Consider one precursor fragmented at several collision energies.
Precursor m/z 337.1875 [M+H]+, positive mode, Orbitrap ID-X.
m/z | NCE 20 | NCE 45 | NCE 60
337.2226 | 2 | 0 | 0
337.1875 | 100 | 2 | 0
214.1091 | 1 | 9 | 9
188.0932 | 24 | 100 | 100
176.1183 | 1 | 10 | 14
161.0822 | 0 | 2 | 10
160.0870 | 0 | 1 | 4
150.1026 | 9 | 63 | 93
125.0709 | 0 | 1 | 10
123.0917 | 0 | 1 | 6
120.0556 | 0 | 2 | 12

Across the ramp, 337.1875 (C17H21N8+) is the base peak at the low end and 188.0932 (C9H10N5+) at the high end.
{"fragments": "188.0932 C9H10N5+, 176.1183 C10H14N3+, 150.1026 C8H12N3+, 120.0556 C6H6N3+", "formula": "C17H20N8", "smiles": "Cc1cc(C)nc(N2CCN(c3ccc(-n4cccn4)nn3)CC2)n1"}
